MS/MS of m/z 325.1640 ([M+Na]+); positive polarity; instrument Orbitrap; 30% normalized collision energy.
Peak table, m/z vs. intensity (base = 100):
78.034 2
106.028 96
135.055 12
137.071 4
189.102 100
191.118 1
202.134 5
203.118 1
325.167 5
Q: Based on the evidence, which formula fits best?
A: C16H22N4O2
Q: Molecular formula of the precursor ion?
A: C16H22N4NaO2+
Q: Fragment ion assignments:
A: 202.134 C12H16N3+, 189.102 C11H13N2O+, 137.071 C7H9N2O+, 135.055 C7H7N2O+, 106.028 C6H4NO+
